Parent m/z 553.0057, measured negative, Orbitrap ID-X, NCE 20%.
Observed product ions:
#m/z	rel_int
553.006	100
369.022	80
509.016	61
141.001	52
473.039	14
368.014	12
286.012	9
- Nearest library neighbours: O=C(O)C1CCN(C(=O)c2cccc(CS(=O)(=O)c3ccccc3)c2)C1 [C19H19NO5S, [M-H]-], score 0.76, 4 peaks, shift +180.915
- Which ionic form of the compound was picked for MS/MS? [M-H]-
- Formula: C21H13ClF6N2O5S
- Which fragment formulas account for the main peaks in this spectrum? 509.016 C20H12ClF6N2O3S-; 473.039 C20H11F6N2O3S-; 141.001 C6H5O2S-
- Neutral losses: CO2 (carbon dioxide) to 509.016
- SMILES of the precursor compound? O=C(O)c1ccc(S(=O)(=O)N(Cc2ccc(OC(F)(F)F)cc2)c2ncc(C(F)(F)F)cc2Cl)cc1
